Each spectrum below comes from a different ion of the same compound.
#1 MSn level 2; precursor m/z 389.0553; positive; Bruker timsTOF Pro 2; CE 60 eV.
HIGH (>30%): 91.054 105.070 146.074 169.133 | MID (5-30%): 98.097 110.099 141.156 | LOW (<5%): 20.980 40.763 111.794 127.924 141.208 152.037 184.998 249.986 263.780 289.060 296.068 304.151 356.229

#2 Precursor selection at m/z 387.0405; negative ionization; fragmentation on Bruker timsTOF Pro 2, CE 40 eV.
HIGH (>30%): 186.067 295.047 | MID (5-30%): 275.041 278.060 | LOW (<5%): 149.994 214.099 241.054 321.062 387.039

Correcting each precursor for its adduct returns 388.0480 from 389.0553 as [M+H]+, 388.0478 from 387.0405 as [M-H]-.
{"formula": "C14H14F2N4O3S2", "fragments": "from the [M-H]- precursor, 295.047 C12H9F2N4OS-, 275.041 C12H8FN4OS-, 149.994 C3H2F2N3S-", "smiles": "S1(=O)(=O)CCCN1c1ccc(C(=O)Nc2nnc(C(F)F)s2)c(C)c1"}
